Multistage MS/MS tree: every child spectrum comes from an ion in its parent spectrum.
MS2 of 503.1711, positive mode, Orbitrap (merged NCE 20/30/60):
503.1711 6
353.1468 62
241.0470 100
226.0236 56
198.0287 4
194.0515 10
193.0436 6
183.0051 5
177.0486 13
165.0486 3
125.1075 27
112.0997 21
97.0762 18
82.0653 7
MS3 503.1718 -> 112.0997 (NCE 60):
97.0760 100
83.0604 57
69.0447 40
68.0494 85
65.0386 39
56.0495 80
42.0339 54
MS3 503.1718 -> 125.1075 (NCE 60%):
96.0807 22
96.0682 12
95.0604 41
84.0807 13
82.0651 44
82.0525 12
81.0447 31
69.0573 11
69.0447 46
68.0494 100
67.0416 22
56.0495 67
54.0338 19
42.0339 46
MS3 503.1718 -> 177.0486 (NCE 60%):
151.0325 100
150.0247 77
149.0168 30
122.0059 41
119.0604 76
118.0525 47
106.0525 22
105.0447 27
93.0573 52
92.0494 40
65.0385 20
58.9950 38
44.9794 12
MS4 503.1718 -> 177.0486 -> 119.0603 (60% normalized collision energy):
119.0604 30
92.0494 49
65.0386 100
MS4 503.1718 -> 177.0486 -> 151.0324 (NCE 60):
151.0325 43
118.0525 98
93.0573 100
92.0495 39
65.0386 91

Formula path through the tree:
C23H31N6OS3+ -(C17H19N4OS3)-> C6H12N2+
C23H31N6OS3+ -(C16H18N4OS3)-> C7H13N2+
C23H31N6OS3+ -(C14H22N4OS2)-> C9H9N2S+ -(C2H2S)-> C7H7N2+
C23H31N6OS3+ -(C14H22N4OS2)-> C9H9N2S+ -(C2H2)-> C7H7N2S+
Q: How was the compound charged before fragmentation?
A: [M+H]+
Q: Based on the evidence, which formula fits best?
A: C23H30N6OS3
Q: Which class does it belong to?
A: Amino acids, peptides, and analogues
Q: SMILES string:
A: CSc1cc(C)nc(SC)c1NC(=O)CN1CCN(CCSc2nc3ccccc3[nH]2)CC1
